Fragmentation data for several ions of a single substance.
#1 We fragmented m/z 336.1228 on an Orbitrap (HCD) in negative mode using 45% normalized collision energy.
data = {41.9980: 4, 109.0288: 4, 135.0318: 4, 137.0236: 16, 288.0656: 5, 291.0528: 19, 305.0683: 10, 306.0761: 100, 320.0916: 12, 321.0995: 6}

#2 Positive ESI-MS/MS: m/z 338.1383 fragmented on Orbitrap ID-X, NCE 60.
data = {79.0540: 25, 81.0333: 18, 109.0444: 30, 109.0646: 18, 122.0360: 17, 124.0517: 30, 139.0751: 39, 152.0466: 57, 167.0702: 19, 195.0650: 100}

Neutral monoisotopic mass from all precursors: 337.1301 from 336.1228 as [M-H]-, 337.1310 from 338.1383 as [M+H]+.
{"formula": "C20H19NO4", "fragments": "from the [M+H]+ precursor, 195.0650 C10H11O4+; 167.0702 C9H11O3+; 152.0466 C8H8O3+; 139.0751 C8H11O2+; 124.0517 C7H8O2+", "smiles": "COc1cc(C(=O)Nc2ccc3ccccc3c2)cc(OC)c1OC"}
